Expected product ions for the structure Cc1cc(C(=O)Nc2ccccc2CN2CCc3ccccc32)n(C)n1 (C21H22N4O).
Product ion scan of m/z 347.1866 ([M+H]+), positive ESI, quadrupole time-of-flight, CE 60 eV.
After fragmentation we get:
77.039 12 C6H5+
78.034 3 C5H4N+
104.050 20 C7H6N+
123.056 32 C6H7N2O+
132.045 100 C8H6NO+
CCS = 182.7
